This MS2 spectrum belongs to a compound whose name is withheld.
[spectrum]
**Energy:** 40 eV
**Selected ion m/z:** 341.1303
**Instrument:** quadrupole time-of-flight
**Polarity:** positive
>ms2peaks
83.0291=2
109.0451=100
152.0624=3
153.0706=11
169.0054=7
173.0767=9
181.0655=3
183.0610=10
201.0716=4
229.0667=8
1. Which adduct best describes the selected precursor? [M+H]+
2. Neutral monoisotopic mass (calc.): 340.1223
3. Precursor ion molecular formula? C19H18FN2O3+
4. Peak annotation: 229.0667 C14H10FO2+; 201.0716 C13H10FO+; 183.0610 C13H8F+; 173.0767 C12H10F+; 109.0451 C7H6F+
5. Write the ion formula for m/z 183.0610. C13H8F+
6. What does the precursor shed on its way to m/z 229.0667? C5H8N2O
7. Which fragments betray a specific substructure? 109.0451 = fluorobenzyl
8. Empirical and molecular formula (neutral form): C19H17FN2O3
9. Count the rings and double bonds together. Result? 12
10. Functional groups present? amide; benzene ring; aryl fluoride
11. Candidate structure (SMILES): O(Cc1ccc(F)cc1)c1cccc(C(=O)Nc2c(C)noc2C)c1
